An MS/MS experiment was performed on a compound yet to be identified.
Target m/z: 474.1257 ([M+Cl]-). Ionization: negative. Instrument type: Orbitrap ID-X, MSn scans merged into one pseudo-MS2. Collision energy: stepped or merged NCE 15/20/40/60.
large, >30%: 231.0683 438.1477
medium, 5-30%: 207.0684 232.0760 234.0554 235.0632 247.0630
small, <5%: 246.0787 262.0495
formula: C23H25N3O4S
smiles: O=c1[nH]c2c(c3ccccc13)Cc1cc(S(=O)(=O)NCCCN3CCOCC3)ccc1-2
